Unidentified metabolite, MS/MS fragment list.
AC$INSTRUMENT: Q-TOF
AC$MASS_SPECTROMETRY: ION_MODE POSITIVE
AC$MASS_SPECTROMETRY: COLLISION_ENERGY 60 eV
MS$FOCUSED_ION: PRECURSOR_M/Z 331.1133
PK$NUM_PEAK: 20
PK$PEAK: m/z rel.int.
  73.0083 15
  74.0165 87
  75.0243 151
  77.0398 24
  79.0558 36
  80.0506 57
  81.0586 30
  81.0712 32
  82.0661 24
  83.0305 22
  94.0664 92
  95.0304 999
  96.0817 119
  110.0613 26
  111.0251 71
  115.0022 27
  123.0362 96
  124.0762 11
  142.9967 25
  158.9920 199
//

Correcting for [M+H]+, the parent compound comes out at 331.1133 - 1.0073 = 330.1060 Da.
Taking C14H19FN2O4S from the 77 candidates at 10 ppm (+3.2 ppm error, RDBE 6).
Can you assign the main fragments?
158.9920 C6H4FO2S+, loss of C8H16N2O2
96.0817 C6H10N+, loss of C8H10FNO4S
95.0304 C6H4F+, loss of C8H16N2O4S
81.0712 C6H9+, loss of C8H11FN2O4S
Fragmentation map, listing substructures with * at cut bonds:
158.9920 *S(=O)(=O)c1ccccc1F
95.0304 *c1ccccc1F
The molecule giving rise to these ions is CNC(=O)CC1(O)CCCN(S(=O)(=O)c2ccccc2F)C1 (C14H19FN2O4S).
